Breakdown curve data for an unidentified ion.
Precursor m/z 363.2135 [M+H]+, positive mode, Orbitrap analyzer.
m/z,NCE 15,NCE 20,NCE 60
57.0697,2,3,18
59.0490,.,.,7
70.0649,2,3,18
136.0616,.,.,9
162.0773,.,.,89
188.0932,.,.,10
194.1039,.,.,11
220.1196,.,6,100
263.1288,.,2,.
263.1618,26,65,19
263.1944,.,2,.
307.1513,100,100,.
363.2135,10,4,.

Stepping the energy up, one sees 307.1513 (C13H19N6O3+) lose its lead to 220.1196 (C10H14N5O+).
- Exercise: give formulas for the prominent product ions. 307.1513 C13H19N6O3+; 263.1618 C12H19N6O+; 220.1196 C10H14N5O+; 194.1039 C8H12N5O+; 162.0773 C7H8N5+; 70.0649 C4H8N+; 57.0697 C4H9+
- What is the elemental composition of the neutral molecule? C17H26N6O3
- Structure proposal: n1cnc2c(ncn2CCOC)c1N1CCN(C(=O)OC(C)(C)C)CC1
- Compound: tert-butyl 4-[9-(2-methoxyethyl)-9H-purin-6-yl]piperazine-1-carboxylate
